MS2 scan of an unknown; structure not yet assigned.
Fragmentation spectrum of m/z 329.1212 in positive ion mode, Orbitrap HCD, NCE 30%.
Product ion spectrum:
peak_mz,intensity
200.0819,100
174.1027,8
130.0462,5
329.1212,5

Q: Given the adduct [M+H]+, what is the neutral mass? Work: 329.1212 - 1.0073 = 328.1139 Da.
How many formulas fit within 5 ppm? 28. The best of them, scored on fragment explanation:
C9H16ClF3N8 +0.2 ppm, 100%
C17H14F2N4O +1.1 ppm, 100%
C14H15F3N4O2 -2.4 ppm, 100%
Fragment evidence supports C17H14F2N4O and C9H16ClF3N8 equally; accepted formula C17H14F2N4O at +1.1 ppm with RDBE 12.
Diagnostic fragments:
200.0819 C11H10N3O+, loss of C6H5F2N
174.1027 C10H12N3+, loss of C7H3F2NO
130.0462 C6H6F2N+, loss of C11H9N3O
Which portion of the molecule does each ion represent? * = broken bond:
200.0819 *C(=O)Nc1cnn(C)c1-c1ccccc1
174.1027 *Nc1cnn(C)c1-c1ccccc1
130.0462 *Nc1ccc(F)cc1F
The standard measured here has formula C17H14F2N4O and structure Cn1ncc(NC(=O)Nc2ccc(F)cc2F)c1-c1ccccc1.
